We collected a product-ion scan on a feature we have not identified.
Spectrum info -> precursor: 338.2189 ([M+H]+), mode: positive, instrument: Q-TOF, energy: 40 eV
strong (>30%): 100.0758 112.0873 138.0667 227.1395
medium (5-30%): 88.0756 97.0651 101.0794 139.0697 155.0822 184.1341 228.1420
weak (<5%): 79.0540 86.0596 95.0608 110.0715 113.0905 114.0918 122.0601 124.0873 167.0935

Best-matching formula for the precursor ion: C16H28N5O3+
Determine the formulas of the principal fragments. 227.1395 C11H19N2O3+, 184.1341 C10H18NO2+, 155.0822 C7H11N2O2+, 138.0667 C6H8N3O+, 112.0873 C5H10N3+, 100.0758 C5H10NO+, 97.0651 C6H9O+, 88.0756 C4H10NO+
Write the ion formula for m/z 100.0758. C5H10NO+
Which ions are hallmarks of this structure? 100.0758 = methylene-morpholinium
Empirical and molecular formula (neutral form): C16H27N5O3
What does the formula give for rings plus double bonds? 6
Proposed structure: Cc1cc(NC(=O)NCC(C2CCOC2)N2CCOCC2)n(C)n1
